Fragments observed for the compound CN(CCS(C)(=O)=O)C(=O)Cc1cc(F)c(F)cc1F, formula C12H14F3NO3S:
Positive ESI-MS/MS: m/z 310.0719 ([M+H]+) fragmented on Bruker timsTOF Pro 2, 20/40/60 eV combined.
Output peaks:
95.0162	16	C2H7O2S+
95.0292	2	C6H4F+
125.0199	7	C7H3F2+
138.0588	100	C4H12NO2S+
140.0543	6
145.0264	90	C7H4F3+
230.0787	5	C11H11F3NO+
310.0723	5	C12H15F3NO3S+
Ion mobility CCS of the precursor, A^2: 160.7
